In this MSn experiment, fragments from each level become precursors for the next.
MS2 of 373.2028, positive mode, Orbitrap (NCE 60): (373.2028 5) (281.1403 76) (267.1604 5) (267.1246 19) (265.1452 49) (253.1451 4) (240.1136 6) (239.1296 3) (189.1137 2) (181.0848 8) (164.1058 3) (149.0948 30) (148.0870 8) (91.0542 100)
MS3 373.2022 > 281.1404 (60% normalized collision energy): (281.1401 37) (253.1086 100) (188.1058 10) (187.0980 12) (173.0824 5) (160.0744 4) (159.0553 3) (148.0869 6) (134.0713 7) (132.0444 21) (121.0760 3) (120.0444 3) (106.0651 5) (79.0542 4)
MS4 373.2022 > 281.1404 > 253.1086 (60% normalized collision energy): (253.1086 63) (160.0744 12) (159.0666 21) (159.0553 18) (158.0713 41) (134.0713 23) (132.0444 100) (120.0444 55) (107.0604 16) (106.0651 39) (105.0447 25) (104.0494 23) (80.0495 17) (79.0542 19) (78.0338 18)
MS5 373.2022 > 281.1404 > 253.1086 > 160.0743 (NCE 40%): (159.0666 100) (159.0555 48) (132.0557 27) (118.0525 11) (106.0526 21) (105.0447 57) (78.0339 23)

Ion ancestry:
C23H25N4O+ -(C7H8)-> C16H17N4O+ -(C2H4)-> C14H13N4O+ -(C6H5O)-> C8H8N4+
Ionization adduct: [M+H]+
What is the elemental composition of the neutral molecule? C23H24N4O
Structural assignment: c1cccc(CNc2nc(N3CCOc4ccccc43)nc3c2CCCC3)c1
